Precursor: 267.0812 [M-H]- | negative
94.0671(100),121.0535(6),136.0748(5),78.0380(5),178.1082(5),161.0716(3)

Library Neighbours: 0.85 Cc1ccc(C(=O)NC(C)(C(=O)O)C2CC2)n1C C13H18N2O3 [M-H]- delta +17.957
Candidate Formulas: C12H16N2O3S (+1.2 ppm), C20H12O (-1.3 ppm), C11H21ClO3S (-5.7 ppm); 29 CHNOPSFCl formulas within 10 ppm
Formula: C12H16N2O3S
Fragments: 161.0716 C9H9N2O-, 121.0535 C7H7NO-, 94.0671 C6H8N-
Smiles: C(=O)(NC1(C(=O)O)CCSC1)c1ccc(C)n1C
Name: 3-(1,5-dimethyl-1H-pyrrole-2-amido)thiolane-3-carboxylic acid
Instrument: Bruker timsTOF Pro 2
Collision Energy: 60 eV
Ccs: 166.9
